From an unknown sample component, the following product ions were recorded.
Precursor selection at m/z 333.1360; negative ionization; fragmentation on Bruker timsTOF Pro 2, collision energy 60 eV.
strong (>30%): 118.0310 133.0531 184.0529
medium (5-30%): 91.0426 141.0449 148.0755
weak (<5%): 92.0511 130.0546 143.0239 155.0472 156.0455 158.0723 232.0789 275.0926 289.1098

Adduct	[M-H]-
Formula	C19H18N4O2
Name	4-(N-methylacetamido)-N-[4-(1H-pyrazol-3-yl)phenyl]benzamide
Smiles	CC(=O)N(C)c1ccc(C(=O)Nc2ccc(-c3cc[nH]n3)cc2)cc1
